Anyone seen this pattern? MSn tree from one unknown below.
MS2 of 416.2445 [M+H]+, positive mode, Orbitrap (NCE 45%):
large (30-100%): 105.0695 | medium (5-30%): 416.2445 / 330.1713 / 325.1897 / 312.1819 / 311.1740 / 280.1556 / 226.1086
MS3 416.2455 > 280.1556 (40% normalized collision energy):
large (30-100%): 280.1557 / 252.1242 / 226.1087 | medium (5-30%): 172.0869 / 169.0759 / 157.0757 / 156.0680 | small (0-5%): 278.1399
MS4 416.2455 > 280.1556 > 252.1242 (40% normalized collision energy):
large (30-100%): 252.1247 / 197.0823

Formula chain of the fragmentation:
C25H30N5O+ -(C9H12O)-> C16H18N5+ -(C2H4)-> C14H14N5+
{"formula": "C25H29N5O", "smiles": "COCC1CCN(c2nnc(-c3cn(C)c4ccccc34)n2CCc2ccccc2)C1"}
